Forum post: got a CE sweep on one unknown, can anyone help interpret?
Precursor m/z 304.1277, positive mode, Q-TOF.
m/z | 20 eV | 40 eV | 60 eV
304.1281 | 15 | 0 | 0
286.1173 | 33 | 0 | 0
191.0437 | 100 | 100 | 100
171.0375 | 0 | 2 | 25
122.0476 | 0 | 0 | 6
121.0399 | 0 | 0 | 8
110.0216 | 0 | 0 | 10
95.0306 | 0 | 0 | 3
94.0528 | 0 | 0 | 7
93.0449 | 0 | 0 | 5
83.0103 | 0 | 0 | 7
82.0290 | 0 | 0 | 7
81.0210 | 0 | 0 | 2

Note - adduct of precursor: [M+H]+. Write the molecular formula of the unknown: C13H16F3N3O2. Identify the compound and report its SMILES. Cc1nn(CC(F)(F)F)cc1C(=O)N1CC(O)C2(CC2)C1. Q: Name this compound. 5-[3-methyl-1-(2,2,2-trifluoroethyl)-1H-pyrazole-4-carbonyl]-5-azaspiro[2.4]heptan-7-ol.
